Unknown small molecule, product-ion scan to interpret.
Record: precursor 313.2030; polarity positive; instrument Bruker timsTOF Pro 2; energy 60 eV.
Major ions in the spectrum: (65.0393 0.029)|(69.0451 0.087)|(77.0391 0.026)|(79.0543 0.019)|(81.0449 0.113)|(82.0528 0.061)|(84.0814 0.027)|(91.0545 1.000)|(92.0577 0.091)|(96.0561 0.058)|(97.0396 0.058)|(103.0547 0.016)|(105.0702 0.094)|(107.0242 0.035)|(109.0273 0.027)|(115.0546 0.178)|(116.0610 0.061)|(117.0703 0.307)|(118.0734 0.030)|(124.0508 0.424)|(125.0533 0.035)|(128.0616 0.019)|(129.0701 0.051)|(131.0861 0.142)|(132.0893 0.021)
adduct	[M+H]+
formula	C18H24N4O
smiles	Cn1cc(NC(=O)N2CCCCC2CCc2ccccc2)cn1
